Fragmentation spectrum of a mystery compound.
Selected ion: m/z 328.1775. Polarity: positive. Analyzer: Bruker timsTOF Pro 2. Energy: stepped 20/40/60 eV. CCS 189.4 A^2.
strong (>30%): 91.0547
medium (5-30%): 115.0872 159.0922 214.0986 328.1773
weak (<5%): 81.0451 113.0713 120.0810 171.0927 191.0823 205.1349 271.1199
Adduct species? [M+H]+. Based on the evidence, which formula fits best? C17H21N5O2. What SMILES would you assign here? N1(CC)CN(C(=O)NCc2ccc(Cn3ccnc3)cc2)CC1=O.
